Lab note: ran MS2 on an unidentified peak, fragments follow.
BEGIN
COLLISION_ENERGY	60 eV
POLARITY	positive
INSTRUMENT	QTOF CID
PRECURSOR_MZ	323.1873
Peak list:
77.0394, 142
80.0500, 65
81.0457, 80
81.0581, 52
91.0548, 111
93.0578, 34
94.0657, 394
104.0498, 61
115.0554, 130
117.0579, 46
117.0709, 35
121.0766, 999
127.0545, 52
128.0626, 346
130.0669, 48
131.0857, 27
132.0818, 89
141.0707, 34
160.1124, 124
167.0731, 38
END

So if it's [M+H]+, the molecule itself is 323.1873 - 1.0073 = 322.1800 Da.
25 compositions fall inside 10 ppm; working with C19H22N4O (+2.1 ppm; RDBE 11).
Assigned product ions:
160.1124 C11H14N+, loss of C8H9N3O
132.0818 C9H10N+, loss of C10H13N3O
128.0626 C10H8+, loss of C9H15N4O
121.0766 C7H9N2+, loss of C12H14N2O
115.0554 C9H7+, loss of C10H16N4O
94.0657 C6H8N+, loss of C13H15N3O
77.0394 C6H5+, loss of C13H18N4O; phenyl
Q: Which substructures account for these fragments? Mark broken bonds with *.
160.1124 *N1CCC=C(c2ccccc2)C1
121.0766 *C1CCCc2cn[nH]c21
77.0394 *c1ccccc1
Verdict: O=C(NC1CCCc2cn[nH]c21)N1CCC=C(c2ccccc2)C1 (formula C19H22N4O).
